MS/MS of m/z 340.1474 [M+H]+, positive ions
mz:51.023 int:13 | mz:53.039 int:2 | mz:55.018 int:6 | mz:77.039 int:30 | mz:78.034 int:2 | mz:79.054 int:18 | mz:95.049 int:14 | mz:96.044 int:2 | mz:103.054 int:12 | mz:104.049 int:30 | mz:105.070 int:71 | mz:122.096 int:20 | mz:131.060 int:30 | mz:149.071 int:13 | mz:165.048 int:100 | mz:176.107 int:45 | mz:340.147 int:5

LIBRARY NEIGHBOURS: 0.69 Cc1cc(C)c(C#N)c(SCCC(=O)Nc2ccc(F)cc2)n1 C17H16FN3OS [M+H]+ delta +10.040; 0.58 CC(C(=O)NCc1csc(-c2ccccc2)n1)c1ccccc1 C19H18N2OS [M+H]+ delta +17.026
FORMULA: C19H21N3OS
SMILES: Cc1cc(C)c(C#N)c(SCCC(=O)NCCc2ccccc2)n1
INSTRUMENT: Orbitrap ID-X, MSn scans merged into one pseudo-MS2
COLLISION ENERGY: merged NCE 20/30/40/60
